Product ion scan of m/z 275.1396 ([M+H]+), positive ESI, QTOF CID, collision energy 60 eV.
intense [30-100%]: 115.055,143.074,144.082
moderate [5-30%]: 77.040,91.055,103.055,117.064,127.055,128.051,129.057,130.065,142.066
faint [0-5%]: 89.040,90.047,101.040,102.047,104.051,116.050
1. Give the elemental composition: C15H18N2O3
2. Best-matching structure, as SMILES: COC(=O)C(C)NC(=O)Cn1cc(C)c2ccccc21
3. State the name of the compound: methyl (2S)-2-[2-(3-methyl-1H-indol-1-yl)acetamido]propanoate
